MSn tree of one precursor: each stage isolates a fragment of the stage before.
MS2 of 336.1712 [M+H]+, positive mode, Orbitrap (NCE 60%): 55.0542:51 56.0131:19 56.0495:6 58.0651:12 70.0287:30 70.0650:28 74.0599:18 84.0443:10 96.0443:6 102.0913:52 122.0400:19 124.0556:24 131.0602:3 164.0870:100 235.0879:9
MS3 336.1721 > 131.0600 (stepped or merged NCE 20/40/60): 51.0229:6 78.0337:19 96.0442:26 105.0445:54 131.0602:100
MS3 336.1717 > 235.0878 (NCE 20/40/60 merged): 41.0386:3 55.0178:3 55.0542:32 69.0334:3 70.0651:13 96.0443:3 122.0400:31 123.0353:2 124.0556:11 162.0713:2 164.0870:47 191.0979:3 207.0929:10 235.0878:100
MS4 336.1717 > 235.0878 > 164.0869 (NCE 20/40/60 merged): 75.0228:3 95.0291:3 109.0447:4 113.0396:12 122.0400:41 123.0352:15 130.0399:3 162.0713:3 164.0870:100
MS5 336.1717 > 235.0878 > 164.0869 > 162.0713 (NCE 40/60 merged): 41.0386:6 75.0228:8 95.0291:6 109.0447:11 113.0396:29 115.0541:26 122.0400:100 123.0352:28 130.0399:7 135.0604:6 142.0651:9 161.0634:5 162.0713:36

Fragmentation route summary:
C17H23FN3O3+ -(C9H16FNO3)-> C8H7N2+
C17H23FN3O3+ -(C5H11NO)-> C12H12FN2O2+ -(C2HNO2)-> C10H11FN+ -(H2)-> C10H9FN+
1. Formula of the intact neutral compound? C17H22FN3O3
2. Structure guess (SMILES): O=C(NC1CCCN(c2ccccc2F)C1=O)N1CCCOCC1
